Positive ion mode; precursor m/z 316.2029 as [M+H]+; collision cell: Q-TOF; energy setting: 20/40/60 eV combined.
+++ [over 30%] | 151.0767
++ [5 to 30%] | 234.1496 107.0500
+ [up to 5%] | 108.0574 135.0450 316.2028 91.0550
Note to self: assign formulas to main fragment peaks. 234.1496 C14H20NO2+, 151.0767 C9H11O2+, 135.0450 C8H7O2+, 107.0500 C7H7O+
Which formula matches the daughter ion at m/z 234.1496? C14H20NO2+
How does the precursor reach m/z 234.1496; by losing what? C4H6N2
Hallmark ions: 107.0500 = hydroxybenzyl; 91.0550 = benzyl/tropylium
Elemental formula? C18H25N3O2
Enter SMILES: COc1ccc(CN2CCCC2Cn2ccnc2C)cc1OC
